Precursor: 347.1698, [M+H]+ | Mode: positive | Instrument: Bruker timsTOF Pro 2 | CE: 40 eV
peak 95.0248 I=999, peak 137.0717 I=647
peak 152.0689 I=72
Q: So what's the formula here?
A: C15H21F3N4O2
Q: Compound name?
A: N-[1-acetyl-6-(trifluoromethyl)piperidin-3-yl]-1-(propan-2-yl)-1H-pyrazole-4-carboxamide
Q: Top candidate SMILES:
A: CC(=O)N1CC(NC(=O)c2cnn(C(C)C)c2)CCC1C(F)(F)F
